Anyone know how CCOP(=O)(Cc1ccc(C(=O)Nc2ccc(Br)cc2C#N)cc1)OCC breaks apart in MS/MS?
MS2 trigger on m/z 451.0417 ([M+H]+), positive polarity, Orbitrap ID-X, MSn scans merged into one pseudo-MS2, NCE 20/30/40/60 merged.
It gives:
Product m/z	Height
51.023	78
65.038	107
77.038	56
79.054	157
89.038	198
90.046	285
91.054	587
95.049	195
105.045	44
107.049	385
118.041	424
119.085	47
173.036	303
181.005	333
194.955	129
199.015	999
222.950	117
314.006	69
394.980	262
423.011	117
